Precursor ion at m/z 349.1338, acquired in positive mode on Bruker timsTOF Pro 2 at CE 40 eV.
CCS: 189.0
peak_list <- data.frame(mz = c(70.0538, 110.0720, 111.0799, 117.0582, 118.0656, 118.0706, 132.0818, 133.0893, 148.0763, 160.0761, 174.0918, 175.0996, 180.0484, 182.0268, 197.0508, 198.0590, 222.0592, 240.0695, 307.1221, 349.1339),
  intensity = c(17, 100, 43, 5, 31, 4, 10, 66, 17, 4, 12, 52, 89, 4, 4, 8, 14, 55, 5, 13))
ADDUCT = [M+H]+
FORMULA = C16H20N4O3S
RDBE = 9
SMILES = CC(=O)N1c2ccc(S(=O)(=O)Nc3c(C)n[nH]c3C)cc2CC1C
